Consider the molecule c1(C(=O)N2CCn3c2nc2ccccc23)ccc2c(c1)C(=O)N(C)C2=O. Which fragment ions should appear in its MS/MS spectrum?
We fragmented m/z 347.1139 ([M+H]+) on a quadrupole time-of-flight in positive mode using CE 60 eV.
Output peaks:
Mass:
74.0162 75.0238 103.0184 131.0612 132.0686 158.0718 160.0406 188.0371
Intensity:
6 17 100 7 5 5 17 16
label:
[C6H2+] [C6H3+] [C7H3O+] [C8H7N2+] [C8H8N2+] [C9H8N3+] [C9H6NO2+] -
